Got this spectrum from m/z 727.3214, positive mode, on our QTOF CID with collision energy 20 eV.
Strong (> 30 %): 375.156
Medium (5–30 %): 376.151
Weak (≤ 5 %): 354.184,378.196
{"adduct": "[2M+Na]+", "formula": "C18H20N6O2"}
